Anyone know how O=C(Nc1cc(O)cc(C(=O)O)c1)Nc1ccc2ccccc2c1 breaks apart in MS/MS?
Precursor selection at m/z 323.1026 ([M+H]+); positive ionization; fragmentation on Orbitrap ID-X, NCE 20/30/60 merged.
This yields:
pico 110.060 intens. 10 [C6H8NO+]
pico 117.070 intens. 8
pico 136.039 intens. 5 [C7H6NO2+]
pico 143.073 intens. 12 [C10H9N+]
pico 144.081 intens. 100 [C10H10N+]
pico 145.065 intens. 13
pico 154.050 intens. 31 [C7H8NO3+]
pico 155.060 intens. 6 [C10H7N2+]
pico 162.019 intens. 7 [C8H4NO3+]
pico 305.093 intens. 4 [C18H13N2O3+]
pico 323.103 intens. 17 [C18H15N2O4+]
